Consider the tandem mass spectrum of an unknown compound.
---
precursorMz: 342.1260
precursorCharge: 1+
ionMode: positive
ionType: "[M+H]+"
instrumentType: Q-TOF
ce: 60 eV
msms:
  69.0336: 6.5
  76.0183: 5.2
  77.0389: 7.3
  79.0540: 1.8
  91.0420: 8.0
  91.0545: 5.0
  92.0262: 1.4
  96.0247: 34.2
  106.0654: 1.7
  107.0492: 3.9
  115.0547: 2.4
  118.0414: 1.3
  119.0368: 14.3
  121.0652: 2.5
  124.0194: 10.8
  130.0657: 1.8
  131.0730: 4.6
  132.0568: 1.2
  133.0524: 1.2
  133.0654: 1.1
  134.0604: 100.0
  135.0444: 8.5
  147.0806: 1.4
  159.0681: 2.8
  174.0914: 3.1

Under [M+H]+, neutral M equals 342.1260 - 1.0073 = 341.1187 Da.
Of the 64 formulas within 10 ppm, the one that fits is C18H16FN3O3 (+3.4 ppm, RDBE 12).
Breaking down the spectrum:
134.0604 C8H8NO+, loss of C10H9FN2O2
124.0194 C6H3FNO+, loss of C12H14N2O2
119.0368 C7H5NO+, loss of C11H12FN2O2
96.0247 C5H3FN+, loss of C13H14N2O3
77.0389 C6H5+, loss of C12H12FN3O3; phenyl
Formula C18H16FN3O3 - structure COc1ccc(-c2nc(CCNC(=O)c3cncc(F)c3)co2)cc1.
